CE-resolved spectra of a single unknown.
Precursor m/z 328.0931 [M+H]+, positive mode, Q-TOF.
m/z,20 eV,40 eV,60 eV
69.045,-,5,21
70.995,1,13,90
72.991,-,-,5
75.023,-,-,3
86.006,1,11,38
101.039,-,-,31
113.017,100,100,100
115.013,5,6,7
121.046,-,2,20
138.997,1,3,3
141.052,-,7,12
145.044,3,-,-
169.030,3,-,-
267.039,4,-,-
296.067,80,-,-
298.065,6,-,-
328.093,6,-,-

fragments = 296.067 C13H12F2N3OS+, 141.052 C8H7F2+, 113.017 C4H5N2S+, 101.039 C8H5+, 86.006 C3H4NS+, 69.045 C3H5N2+
formula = C14H15F2N3O2S
smiles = COCc1csc(NC(=O)NCCc2cc(F)ccc2F)n1
